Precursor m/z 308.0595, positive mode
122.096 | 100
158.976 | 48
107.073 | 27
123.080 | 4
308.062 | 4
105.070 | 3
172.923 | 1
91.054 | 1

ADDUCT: [M+H]+
NEUTRAL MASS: 307.0531
FORMULA: C16H15Cl2NO
GROUPS: amide; benzene ring; aryl chloride
SMILES: Cc1ccc(C)c(NC(=O)Cc2c(Cl)cccc2Cl)c1
INSTRUMENT: Orbitrap ID-X
COLLISION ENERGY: NCE 45
